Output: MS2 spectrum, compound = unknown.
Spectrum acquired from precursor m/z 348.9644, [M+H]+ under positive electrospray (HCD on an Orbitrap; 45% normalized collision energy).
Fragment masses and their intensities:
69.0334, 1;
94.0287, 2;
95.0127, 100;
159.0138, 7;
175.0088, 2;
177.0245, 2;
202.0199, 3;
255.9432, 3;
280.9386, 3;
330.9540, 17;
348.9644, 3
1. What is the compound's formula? C14H9BrN2O2S
2. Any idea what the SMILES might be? O=C(Nc1nc(-c2ccc(Br)cc2)cs1)c1ccco1
